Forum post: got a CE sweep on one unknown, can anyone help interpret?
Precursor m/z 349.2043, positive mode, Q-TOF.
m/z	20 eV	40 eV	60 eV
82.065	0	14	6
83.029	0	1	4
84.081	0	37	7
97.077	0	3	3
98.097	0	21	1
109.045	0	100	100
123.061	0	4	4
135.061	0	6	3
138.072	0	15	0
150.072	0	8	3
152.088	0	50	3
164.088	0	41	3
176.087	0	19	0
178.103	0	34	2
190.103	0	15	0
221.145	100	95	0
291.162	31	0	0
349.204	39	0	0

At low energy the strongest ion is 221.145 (C13H18FN2+), but at high energy 109.045 (C7H6F+) outgrows it.
Which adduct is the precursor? [M+H]+
What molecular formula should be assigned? C18H25FN4O2
Resolved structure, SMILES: COC(C)c1noc(CN2CCCN(Cc3cccc(F)c3)CC2)n1
